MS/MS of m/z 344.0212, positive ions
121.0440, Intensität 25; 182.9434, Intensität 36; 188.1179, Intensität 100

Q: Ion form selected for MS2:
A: [M+H-H2O]+
Q: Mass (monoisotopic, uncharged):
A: 361.0243
Q: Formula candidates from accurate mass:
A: C17H12FNO3S2 (+0.6 ppm), C12H13ClN3O6P (+4.0 ppm), C10H9F2N7O2S2 (+4.9 ppm); 70 CHNOPSFCl formulas within 5 ppm
Q: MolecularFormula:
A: C17H12FNO3S2
Q: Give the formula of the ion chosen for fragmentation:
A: C17H11FNO2S2+
Q: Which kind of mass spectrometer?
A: Orbitrap ID-X
Q: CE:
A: NCE 45
